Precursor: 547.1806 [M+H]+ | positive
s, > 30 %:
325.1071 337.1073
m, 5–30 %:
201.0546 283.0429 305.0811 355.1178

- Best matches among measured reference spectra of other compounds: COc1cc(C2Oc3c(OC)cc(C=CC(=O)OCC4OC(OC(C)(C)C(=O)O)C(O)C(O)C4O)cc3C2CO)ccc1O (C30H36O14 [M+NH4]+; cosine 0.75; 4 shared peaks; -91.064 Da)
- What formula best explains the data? C27H30O12
- What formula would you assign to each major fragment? 355.1178 C20H19O6+, 337.1073 C20H17O5+, 325.1071 C19H17O5+, 305.0811 C19H13O4+, 201.0546 C12H9O3+
- m/z 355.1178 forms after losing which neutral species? C7H12O6
- Rings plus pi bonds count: 13
- What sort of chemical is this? 2-arylbenzofuran flavonoids
- What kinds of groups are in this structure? carboxylic acid, ester, phenol, alcohol, methoxy, benzene ring
- Resolved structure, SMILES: COc1cc(C2Oc3c(OC)cc(C=CC(=O)OC4CC(O)(C(=O)O)CC(O)C4O)cc3C2CO)ccc1O
- MS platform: Orbitrap ID-X
- Collision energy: NCE 20
